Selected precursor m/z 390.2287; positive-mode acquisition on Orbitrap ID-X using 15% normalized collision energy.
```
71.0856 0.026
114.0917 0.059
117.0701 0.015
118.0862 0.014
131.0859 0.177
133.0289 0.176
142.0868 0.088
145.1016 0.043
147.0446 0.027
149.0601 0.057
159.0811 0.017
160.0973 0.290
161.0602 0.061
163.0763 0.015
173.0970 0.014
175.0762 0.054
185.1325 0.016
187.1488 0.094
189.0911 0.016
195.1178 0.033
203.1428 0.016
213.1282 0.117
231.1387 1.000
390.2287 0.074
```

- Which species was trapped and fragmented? [M+H-H2O]+
- Write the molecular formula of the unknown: C22H33NO6
- Compound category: Naphthofurans
- To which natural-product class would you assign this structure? Terpenoids > Sesquiterpenoids
- Structural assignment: CC(=O)NC(C(=O)OC1CCC(C)(C)C2CC=C3C(=O)OCC3(O)C12C)C(C)C
- Compound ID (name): Berkedrimane B
